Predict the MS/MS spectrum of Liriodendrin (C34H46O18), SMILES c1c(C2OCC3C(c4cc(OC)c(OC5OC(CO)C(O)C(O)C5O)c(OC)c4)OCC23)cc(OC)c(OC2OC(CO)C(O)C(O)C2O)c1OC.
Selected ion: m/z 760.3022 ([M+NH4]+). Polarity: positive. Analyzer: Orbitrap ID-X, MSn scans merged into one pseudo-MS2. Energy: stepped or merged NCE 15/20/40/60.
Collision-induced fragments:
+++ [>30%]:
115.0542,117.0698,145.0647,173.0598,190.0625,205.0860,265.1071
++ [5-30%]:
217.0861
